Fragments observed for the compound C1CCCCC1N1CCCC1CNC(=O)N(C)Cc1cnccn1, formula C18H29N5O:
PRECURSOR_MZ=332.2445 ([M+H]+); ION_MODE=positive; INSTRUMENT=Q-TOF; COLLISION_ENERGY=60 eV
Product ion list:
strong (>30%): 84.082 [C5H10N+] 93.046 [C5H5N2+] 127.088 [C6H11N2O+]
medium (5-30%): 81.046 [C4H5N2+] 82.066 [C5H8N+] 83.087 [C6H11+] 99.093 [C5H11N2+] 124.088 [C6H10N3+]
weak (<5%): 82.030 [C4H4NO+] 85.040 [C3H5N2O+] 95.061 [C5H7N2+] 209.165 [C12H21N2O+]
CCS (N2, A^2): 180.8
